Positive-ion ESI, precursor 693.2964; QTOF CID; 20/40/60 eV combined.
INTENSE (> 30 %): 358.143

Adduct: [2M+Na]+
Formula: C18H22FNO4
